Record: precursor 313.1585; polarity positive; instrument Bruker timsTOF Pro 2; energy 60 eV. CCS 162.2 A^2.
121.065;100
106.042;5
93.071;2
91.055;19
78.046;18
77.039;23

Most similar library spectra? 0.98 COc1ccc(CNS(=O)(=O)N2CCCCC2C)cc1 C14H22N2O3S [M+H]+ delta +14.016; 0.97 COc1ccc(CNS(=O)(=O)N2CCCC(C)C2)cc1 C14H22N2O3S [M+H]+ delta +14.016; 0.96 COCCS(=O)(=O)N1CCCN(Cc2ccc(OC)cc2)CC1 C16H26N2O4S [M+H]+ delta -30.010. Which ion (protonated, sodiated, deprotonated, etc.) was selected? [M+H]+. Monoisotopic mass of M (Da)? 312.1508. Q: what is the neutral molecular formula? C15H24N2O3S. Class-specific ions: 121.065 = methoxybenzyl, 91.055 = benzyl/tropylium, 77.039 = phenyl. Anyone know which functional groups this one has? methoxy, sulfonamide, benzene ring, piperidine. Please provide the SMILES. COc1ccc(CN(C)S(=O)(=O)N2CCCC(C)C2)cc1.
